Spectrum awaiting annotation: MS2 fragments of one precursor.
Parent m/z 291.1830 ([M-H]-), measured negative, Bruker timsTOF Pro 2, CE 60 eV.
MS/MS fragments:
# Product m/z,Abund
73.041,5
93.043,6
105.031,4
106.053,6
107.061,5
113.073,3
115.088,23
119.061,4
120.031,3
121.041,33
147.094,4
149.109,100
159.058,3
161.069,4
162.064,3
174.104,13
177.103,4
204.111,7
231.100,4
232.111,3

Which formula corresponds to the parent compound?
C15H24N4O2
Identify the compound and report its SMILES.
CC(C)N(CC(N)=O)C(=O)c1c[nH]nc1C1CCCCC1
What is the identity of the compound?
2-[1-(3-cyclohexyl-1H-pyrazol-4-yl)-N-(propan-2-yl)formamido]acetamide
